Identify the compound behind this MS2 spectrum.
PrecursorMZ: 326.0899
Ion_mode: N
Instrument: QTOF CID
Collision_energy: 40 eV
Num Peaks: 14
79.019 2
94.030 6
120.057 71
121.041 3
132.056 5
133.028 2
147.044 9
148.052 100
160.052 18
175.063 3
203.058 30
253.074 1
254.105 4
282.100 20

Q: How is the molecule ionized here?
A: [M-H]-
Q: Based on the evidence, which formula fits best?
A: C15H13N5O4
Q: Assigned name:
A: 6-({2-[5-(furan-2-yl)-4H-1,2,4-triazol-3-yl]ethyl}carbamoyl)pyridine-2-carboxylic acid
Q: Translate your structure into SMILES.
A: c1coc(-c2nnc(CCNC(=O)c3cccc(C(=O)O)n3)[nH]2)c1
